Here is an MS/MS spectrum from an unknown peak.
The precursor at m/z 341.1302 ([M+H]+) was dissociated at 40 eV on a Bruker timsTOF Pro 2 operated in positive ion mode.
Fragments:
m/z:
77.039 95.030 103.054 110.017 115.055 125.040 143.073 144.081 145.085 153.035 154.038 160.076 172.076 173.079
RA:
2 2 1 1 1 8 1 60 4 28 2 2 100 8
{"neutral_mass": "340.1223", "formula": "C19H17FN2O3", "groups": "amide, methoxy, benzene ring, pyridine, aryl fluoride", "smiles": "COc1cc(C(=O)NCc2cc3ccccc3n(C)c2=O)ccc1F"}
